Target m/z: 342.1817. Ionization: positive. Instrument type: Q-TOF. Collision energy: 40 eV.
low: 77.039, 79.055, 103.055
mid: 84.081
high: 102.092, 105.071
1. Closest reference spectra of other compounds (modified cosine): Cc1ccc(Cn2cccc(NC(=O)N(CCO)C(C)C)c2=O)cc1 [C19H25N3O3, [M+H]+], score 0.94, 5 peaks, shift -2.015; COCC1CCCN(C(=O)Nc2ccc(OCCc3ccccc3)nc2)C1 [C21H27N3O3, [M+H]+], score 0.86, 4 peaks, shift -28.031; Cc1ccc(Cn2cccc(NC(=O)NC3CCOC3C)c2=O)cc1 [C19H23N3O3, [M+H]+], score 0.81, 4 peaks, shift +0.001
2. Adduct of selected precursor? [M+H]+
3. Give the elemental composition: C19H23N3O3
4. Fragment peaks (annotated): 105.071 C8H9+; 102.092 C5H12NO+; 84.081 C5H10N+
5. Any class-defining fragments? 77.039 = phenyl
6. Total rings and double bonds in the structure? 10
7. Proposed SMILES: Cc1ccc(Cn2cccc(NC(=O)N3CCCC3CO)c2=O)cc1
